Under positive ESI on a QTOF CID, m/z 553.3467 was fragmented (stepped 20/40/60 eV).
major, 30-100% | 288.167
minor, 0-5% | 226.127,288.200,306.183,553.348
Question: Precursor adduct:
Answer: [2M+Na]+
Question: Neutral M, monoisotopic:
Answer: 265.1790
Question: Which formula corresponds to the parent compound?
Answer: C14H23N3O2
Question: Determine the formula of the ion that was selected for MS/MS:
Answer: C28H46N6NaO4+
Question: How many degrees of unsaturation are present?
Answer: 5
